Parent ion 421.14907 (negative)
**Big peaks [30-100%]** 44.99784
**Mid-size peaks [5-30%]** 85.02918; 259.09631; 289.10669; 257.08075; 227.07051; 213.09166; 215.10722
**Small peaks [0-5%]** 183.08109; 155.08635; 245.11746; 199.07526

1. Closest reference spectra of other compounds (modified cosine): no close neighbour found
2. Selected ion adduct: [M+HCOO]-
3. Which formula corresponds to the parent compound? C20H24O7
4. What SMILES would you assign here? C=C(C)C(=O)OC1C(C=O)=CCCC(CO)=CC2OC(=O)C(=C)C2C1OC
5. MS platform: Orbitrap ID-X
6. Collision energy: 20% (normalized)
